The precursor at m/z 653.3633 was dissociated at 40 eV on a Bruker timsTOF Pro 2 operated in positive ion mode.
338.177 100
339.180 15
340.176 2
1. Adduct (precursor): [2M+Na]+
2. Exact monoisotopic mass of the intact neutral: 315.1868
3. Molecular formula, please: C16H29NO3S
4. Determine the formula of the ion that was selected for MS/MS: C32H58N2NaO6S2+
5. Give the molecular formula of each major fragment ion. 338.177 C16H29NNaO3S+
